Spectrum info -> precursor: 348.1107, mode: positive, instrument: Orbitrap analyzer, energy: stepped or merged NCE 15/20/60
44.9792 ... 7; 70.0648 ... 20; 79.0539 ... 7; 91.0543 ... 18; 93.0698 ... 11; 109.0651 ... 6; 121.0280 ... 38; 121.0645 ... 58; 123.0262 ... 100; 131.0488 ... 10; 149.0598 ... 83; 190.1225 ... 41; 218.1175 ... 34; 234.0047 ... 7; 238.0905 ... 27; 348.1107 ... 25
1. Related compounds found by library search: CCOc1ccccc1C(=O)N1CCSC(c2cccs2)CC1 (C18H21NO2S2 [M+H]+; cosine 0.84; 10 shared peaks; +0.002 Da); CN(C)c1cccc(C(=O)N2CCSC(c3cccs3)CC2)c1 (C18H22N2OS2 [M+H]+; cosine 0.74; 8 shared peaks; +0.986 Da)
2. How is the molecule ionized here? [M+H]+
3. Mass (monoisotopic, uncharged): 347.1037
4. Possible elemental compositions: C17H18ClN3O3 (-0.7 ppm), C14H22Cl2F3NO (+1.1 ppm), C11H21F3N3O2PS (-2.9 ppm), C13H19F2N5S2 (-4.5 ppm); 34 CHNOPSFCl formulas within 5 ppm
5. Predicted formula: C17H18ClN3O3
6. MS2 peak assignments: 190.1225 C12H16NO+; 149.0598 C9H9O2+; 121.0645 C8H9O+
7. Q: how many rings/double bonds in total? 10
8. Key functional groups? amide; benzene ring; pyrrolidine; pyrimidine; aryl chloride
9. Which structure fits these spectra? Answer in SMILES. Cc1ccccc1OCC(=O)N1CCC(Oc2ncc(Cl)cn2)C1
